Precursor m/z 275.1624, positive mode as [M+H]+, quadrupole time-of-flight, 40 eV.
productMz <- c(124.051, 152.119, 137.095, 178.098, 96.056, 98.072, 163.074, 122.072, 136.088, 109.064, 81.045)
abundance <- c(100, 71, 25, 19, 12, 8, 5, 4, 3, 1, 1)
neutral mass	274.1542
fragments	178.098 C9H12N3O+, 152.119 C8H14N3+, 124.051 C5H6N3O+, 98.072 C4H8N3+, 96.056 C4H6N3+
formula	C13H18N6O
rdbe	8
groups	urea, pyrazole
smiles	Cn1ccc(NC(=O)Nc2ccc(C(C)(C)C)nn2)n1
